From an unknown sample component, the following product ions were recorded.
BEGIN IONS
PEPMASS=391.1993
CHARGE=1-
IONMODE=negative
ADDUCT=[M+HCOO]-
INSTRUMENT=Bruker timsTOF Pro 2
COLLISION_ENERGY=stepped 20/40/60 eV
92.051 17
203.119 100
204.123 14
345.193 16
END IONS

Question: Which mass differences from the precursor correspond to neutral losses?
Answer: CH2O2 (formic acid from the adduct) to 345.193
Question: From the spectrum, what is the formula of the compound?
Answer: C18H26N4O3
Question: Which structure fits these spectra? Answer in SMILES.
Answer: CC(NC(=O)N1CCC(C(=O)Nc2ccccc2)CC1)C(=O)N(C)C
